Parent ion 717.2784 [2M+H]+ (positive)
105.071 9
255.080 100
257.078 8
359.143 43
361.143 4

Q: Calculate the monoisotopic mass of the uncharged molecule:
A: 358.1351
Q: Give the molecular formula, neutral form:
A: C19H22N2O3S
Q: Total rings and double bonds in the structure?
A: 10
Q: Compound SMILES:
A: CC(c1ccccc1)N(C)C(=O)c1ccc(N2CCCS2(=O)=O)cc1
Q: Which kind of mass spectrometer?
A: Bruker timsTOF Pro 2
Q: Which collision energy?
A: 40 eV
Q: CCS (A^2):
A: 262.6
